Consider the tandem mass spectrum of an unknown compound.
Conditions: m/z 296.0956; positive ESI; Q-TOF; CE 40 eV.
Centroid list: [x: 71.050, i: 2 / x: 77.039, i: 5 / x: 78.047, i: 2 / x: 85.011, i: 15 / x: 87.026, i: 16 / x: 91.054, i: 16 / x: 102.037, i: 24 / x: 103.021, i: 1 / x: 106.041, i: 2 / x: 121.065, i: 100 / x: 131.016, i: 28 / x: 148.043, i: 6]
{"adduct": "[M+H]+", "formula": "C14H17NO4S", "smiles": "COc1cccc(CC(=O)NC2(C(=O)O)CCSC2)c1"}
